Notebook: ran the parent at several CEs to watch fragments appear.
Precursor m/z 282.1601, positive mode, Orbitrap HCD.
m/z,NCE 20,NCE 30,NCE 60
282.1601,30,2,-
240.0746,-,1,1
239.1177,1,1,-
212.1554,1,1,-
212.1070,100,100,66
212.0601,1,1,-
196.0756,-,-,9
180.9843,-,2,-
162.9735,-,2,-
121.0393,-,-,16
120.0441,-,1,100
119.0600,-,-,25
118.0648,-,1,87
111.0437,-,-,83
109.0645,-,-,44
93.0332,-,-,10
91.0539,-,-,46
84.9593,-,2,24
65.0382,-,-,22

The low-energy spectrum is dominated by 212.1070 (C14H14NO+), the high-energy spectrum by 120.0441 (C7H6NO+).
Question: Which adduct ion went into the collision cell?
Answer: [M+H]+
Question: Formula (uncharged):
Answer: C17H19N3O
Question: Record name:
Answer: phentolamine
Question: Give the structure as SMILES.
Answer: Cc1ccc(N(CC2=NCCN2)c2cccc(O)c2)cc1
